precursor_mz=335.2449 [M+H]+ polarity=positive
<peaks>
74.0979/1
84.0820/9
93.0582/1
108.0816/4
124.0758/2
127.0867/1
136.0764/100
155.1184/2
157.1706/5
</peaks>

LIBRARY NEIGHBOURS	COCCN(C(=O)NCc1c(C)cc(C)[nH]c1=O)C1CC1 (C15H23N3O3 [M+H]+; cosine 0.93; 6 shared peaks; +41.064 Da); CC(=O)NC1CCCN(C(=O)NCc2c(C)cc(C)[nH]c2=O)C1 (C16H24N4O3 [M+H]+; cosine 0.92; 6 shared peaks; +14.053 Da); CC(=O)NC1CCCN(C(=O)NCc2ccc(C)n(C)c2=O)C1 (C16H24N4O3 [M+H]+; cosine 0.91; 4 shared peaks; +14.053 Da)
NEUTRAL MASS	334.2369
CANDIDATE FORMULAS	C11H30N10S (+0.2 ppm), C18H30N4O2 (+2.2 ppm), C18H38OS2 (+3.6 ppm); 13 CHNOPSFCl formulas within 10 ppm
FORMULA	C18H30N4O2
FRAGMENTS	157.1706 C9H21N2+, 136.0764 C8H10NO+, 108.0816 C7H10N+, 84.0820 C5H10N+
NAME	4-(diethylamino)-N-[(4,6-dimethyl-2-oxo-1,2-dihydropyridin-3-yl)methyl]piperidine-1-carboxamide
SMILES	CCN(CC)C1CCN(C(=O)NCc2c(C)cc(C)[nH]c2=O)CC1
INSTRUMENT	Bruker timsTOF Pro 2
COLLISION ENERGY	40 eV
CCS	178.9
